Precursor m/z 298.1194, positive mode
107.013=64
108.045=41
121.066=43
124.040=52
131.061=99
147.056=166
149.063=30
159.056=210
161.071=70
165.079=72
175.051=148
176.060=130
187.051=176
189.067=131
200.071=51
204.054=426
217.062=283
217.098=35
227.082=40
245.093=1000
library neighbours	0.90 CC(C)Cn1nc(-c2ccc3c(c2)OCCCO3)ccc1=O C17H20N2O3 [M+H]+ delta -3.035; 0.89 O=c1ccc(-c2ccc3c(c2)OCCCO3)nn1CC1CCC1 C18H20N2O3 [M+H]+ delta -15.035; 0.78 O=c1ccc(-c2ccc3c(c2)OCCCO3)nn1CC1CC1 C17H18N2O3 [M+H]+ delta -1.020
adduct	[M+H]+
formula	C16H15N3O3
smiles	N#CCCn1nc(-c2ccc3c(c2)OCCCO3)ccc1=O
name	3-[3-(3,4-dihydro-2H-1,5-benzodioxepin-7-yl)-6-oxo-1,6-dihydropyridazin-1-yl]propanenitrile
instrument	Bruker timsTOF Pro 2
collision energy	40 eV
ccs	173.8
